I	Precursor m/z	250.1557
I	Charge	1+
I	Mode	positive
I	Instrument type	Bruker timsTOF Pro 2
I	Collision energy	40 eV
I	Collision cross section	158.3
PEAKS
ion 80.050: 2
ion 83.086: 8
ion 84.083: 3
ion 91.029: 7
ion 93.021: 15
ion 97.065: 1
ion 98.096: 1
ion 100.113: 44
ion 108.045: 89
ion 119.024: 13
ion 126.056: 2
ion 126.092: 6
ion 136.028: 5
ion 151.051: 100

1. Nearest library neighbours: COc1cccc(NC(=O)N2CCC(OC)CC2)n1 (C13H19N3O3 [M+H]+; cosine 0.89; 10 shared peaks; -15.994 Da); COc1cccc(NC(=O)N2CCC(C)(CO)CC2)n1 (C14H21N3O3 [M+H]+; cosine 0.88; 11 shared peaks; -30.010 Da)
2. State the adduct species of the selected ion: [M+H]+
3. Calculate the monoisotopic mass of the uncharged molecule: 249.1477
4. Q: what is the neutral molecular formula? C13H19N3O2
5. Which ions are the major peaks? 151.051 C7H7N2O2+, 108.045 C6H6NO+, 100.113 C6H14N+
6. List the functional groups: methoxy, urea, pyridine, piperidine
7. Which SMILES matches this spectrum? COc1cccc(NC(=O)N2CCC(C)CC2)n1
